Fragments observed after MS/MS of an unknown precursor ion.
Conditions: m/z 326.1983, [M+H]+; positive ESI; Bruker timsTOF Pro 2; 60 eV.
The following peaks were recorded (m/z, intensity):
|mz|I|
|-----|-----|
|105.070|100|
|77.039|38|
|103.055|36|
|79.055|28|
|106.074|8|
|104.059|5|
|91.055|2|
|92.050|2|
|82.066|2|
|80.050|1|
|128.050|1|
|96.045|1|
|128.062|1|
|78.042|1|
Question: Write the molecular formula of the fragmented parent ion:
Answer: C18H24N5O+
Question: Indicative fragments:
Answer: 91.055 = benzyl/tropylium, 77.039 = phenyl
Question: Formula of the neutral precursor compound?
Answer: C18H23N5O
Question: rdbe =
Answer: 10
Question: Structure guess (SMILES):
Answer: O=C(C1CCc2nnnn2CC1)N(CCc1ccccc1)C1CC1
